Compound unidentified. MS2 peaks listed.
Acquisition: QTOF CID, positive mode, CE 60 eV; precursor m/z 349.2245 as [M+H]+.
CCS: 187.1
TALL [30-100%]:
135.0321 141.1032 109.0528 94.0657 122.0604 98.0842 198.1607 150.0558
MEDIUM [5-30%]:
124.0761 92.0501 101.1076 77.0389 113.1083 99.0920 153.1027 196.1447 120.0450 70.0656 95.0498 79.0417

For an [M+H]+ ion, the uncharged species has mass 349.2245 - 1.0073 = 348.2172 Da.
Note: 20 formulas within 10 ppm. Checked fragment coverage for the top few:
C11H28N10OS +1.1 ppm, 98%
C18H28N4O3 +3.1 ppm, 100%
C12H29N8O2P +6.1 ppm, 93%
C11H25FN10O2 +7.5 ppm, 93%
Candidate C18H28N4O3 preferred (+3.1 ppm, RDBE 7); candidates such as C11H28N10OS achieve the same coverage only with more heteroatom kinds.
So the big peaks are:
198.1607 C10H20N3O+, loss of C8H9NO2
150.0558 C8H8NO2+, loss of C10H21N3O
141.1032 C7H13N2O+, loss of C11H16N2O2
124.0761 C7H10NO+, loss of C11H19N3O2
122.0604 C7H8NO+, loss of C11H21N3O2
101.1076 C5H13N2+, loss of C13H16N2O3
98.0842 C5H10N2+, loss of C13H19N2O3
94.0657 C6H8N+, loss of C12H21N3O3
92.0501 C6H6N+, loss of C12H23N3O3
Give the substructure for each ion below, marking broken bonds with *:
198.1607 *C(=O)NCC(C)CN1CCN(C)CC1
150.0558 *C(=O)Nc1ccccc1OC
124.0761 *Nc1ccccc1OC
122.0604 *Nc1ccccc1OC
Pretty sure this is COc1ccccc1NC(=O)C(=O)NCC(C)CN1CCN(C)CC1 - formula checks out as C18H28N4O3.
